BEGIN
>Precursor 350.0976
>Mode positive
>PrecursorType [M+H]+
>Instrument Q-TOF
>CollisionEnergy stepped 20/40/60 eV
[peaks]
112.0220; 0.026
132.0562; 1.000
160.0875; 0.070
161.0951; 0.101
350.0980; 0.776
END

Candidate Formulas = C16H16FN3O3S (+2.0 ppm), C14H18F3N3S2 (+2.6 ppm), C12H15N9S2 (+3.3 ppm), C8H12F5N7O3 (-5.3 ppm), C12H22ClF2NO4S (-6.6 ppm); 99 CHNOPSFCl formulas within 10 ppm
Formula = C16H16FN3O3S
Smiles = COc1ccc(S(=O)(=O)N2c3ccncc3N3CCC2C3)cc1F
